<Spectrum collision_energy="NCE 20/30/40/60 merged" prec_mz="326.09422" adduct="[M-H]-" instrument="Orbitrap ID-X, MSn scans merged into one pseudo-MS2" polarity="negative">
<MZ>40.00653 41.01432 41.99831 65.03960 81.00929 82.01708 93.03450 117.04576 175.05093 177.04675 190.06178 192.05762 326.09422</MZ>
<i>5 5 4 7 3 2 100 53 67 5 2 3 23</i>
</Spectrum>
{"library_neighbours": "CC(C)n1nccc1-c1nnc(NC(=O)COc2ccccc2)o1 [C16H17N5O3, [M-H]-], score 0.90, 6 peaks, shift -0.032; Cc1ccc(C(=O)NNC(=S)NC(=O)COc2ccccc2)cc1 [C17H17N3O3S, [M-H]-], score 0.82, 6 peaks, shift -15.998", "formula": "C17H14FN3O3", "smiles": "C(=O)(COc1ccccc1)Nc1nnc(Cc2ccc(F)cc2)o1"}
